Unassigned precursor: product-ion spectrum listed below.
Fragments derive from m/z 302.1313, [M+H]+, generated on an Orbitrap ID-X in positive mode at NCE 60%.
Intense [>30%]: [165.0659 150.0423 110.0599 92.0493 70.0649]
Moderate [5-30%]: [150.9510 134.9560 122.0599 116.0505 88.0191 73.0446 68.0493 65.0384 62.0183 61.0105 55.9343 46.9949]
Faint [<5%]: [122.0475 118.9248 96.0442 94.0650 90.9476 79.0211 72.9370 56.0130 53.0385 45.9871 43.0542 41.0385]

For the [M+H]+ case the neutral comes to 302.1313 - 1.0073 = 301.1240 Da.
Mass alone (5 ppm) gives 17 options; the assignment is C13H17F2N3O3, error +0.7 ppm, RDBE 6.
Working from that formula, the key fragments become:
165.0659 C8H9N2O2+, loss of C5H9F2NO
150.0423 C7H6N2O2+, loss of C6H12F2NO
122.0599 C7H8NO+, loss of C6H10F2N2O2
110.0599 C6H8NO+, loss of C7H10F2N2O2
92.0493 C6H6N+, loss of C7H12F2N2O3
70.0649 C4H8N+, loss of C9H10F2N2O3; pyrrolinium (proline/pyrrolidine immonium)
68.0493 C4H6N+, loss of C9H12F2N2O3
Substructure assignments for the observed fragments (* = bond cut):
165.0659 *C(=O)Nc1nc(C)ccc1OC
122.0599 *c1nc(C)ccc1OC
92.0493 *c1ccc(C)nc1*
70.0649 *C1CCN(*)C1
Everything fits (3R)-3-(difluoromethoxy)-N-(3-methoxy-6-methylpyridin-2-yl)pyrrolidine-1-carboxamide, C13H17F2N3O3, SMILES COc1ccc(C)nc1NC(=O)N1CCC(OC(F)F)C1.
